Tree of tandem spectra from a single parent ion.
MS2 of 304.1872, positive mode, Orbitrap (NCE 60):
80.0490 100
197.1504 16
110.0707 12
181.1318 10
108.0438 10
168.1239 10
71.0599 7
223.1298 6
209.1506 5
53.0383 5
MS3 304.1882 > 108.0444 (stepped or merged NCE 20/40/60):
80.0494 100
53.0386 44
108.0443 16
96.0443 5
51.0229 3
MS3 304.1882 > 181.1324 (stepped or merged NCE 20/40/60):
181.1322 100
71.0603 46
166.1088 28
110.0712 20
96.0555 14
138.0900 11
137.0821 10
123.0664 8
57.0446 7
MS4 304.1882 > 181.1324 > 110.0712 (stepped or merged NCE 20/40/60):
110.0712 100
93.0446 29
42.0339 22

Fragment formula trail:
C14H22N7O+ -(C8H16N6)-> C6H6NO+
C14H22N7O+ -(C6H7N2O)-> C8H15N5+
adduct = [M+H]+
formula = C14H21N7O
smiles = CN(C)c1nc(CNC(=O)Cn2cccc2)nc(N(C)C)n1
